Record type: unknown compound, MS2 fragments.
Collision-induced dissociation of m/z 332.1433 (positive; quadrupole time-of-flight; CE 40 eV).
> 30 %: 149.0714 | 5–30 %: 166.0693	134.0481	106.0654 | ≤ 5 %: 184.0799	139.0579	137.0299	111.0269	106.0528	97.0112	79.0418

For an [M+H]+ ion, the uncharged species has mass 332.1433 - 1.0073 = 331.1360 Da.
At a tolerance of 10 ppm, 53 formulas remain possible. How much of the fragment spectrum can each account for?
C14H22FN3O3S -1.7 ppm, 100%
C17H21N3O2S +1.7 ppm, 100%
C12H22ClN7S +4.3 ppm, 100%
C17H21N3O2S and C12H22ClN7S explain the fragments about equally well. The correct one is C17H21N3O2S (+1.7 ppm, RDBE 9).
Key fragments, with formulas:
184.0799 C9H14NOS+, loss of C8H8N2O
166.0693 C9H12NS+, loss of C8H10N2O2
149.0714 C8H9N2O+, loss of C9H13NOS
134.0481 C7H6N2O+, loss of C10H16NOS
111.0269 C6H7S+, loss of C11H15N3O2
106.0654 C7H8N+, loss of C10H14N2O2S
106.0528 C6H6N2+, loss of C11H16NO2S
Product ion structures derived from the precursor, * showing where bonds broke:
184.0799 *N1CC(C)OC(c2ccsc2)C1
149.0714 *C(=O)NC(C)c1cccnc1
134.0481 *C(=O)NC(*)c1cccnc1
111.0269 *CC(*)c1ccsc1
Answer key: 2-methyl-N-[1-(pyridin-3-yl)ethyl]-6-(thiophen-3-yl)morpholine-4-carboxamide (C17H21N3O2S); SMILES CC1CN(C(=O)NC(C)c2cccnc2)CC(c2ccsc2)O1
